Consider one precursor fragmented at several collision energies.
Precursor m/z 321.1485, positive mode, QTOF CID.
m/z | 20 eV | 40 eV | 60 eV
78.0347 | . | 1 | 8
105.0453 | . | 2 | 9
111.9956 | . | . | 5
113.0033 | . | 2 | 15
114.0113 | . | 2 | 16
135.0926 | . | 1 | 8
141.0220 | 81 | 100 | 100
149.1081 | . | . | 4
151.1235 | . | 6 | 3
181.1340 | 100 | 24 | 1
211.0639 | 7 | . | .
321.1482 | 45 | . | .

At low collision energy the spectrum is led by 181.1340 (C10H17N2O+); at high energy, 141.0220 (C6H6ClN2+) takes over.
State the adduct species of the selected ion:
[M+H]+
Deduce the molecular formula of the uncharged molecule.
C16H21ClN4O
Translate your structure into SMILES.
Cc1nn(C)c(C)c1C1OCCC1CNc1ccncc1Cl
Q: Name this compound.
3-chloro-N-{[(2S,3R)-2-(1,3,5-trimethyl-1H-pyrazol-4-yl)oxolan-3-yl]methyl}pyridin-4-amine
